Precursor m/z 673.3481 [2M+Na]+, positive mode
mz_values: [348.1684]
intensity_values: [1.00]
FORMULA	C19H23N3O2
FRAGMENTS	348.1684 C19H23N3NaO2+
INSTRUMENT	Bruker timsTOF Pro 2
COLLISION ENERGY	40 eV
CCS	269.4
